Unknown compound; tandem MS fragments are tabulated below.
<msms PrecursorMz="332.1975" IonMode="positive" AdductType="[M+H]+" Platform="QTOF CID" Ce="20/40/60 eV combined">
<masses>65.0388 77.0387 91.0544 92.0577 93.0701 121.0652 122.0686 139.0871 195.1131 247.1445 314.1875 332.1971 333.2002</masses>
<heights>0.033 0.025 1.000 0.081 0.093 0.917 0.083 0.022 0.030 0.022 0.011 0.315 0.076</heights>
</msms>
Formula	C18H25N3O3
Smiles	COCCn1cc(C2OCCC2NCc2ccccc2OC)cn1
